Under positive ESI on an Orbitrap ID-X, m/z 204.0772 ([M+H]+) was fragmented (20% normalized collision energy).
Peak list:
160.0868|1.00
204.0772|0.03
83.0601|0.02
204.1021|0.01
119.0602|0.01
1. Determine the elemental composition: C10H9N3O2
2. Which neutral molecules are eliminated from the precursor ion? CO2 (carbon dioxide) to 160.0868
3. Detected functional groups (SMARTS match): carboxylic acid; pyridine; imidazole
4. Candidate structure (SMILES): Cc1nccn1-c1ccnc(C(=O)O)c1
